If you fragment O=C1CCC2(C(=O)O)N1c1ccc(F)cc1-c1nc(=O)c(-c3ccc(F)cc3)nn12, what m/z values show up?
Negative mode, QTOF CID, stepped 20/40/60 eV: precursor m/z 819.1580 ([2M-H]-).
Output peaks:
M/Z	Relative intensity	label
216.058	44	C11H7FN3O-
244.052	35	C15H6N3O-
312.059	21	C16H8F2N3O2-
365.085	100	C19H11F2N4O2-
